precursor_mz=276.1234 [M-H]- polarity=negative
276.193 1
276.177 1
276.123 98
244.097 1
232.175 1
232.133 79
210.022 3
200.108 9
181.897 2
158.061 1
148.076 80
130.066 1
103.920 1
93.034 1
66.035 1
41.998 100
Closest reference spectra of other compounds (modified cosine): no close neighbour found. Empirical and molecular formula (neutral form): C15H19NO4. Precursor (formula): C15H18NO4-. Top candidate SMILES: CCc1ccccc1C(=O)N1CCC(OC)(C(=O)O)C1. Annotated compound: 1-(2-ethylbenzoyl)-3-methoxypyrrolidine-3-carboxylic acid. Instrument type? Orbitrap ID-X, MSn scans merged into one pseudo-MS2. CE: NCE 20/30/40/60 merged.
